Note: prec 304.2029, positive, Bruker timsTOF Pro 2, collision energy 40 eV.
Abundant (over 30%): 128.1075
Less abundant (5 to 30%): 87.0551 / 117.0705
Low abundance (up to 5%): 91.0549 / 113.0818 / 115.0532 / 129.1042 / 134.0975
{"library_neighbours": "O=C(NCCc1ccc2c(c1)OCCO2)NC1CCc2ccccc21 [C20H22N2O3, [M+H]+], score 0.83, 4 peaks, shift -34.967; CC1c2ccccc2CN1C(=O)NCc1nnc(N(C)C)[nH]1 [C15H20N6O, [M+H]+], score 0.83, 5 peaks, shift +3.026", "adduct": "[M+H]+", "neutral_mass": "303.1947", "formula": "C17H25N3O2", "fragments": "134.0975 C9H12N+; 128.1075 C7H14NO+; 117.0705 C9H9+; 87.0551 C3H7N2O+", "smiles": "N(CCNC(=O)C(C)(C)C)C(=O)NC1Cc2ccccc2C1"}
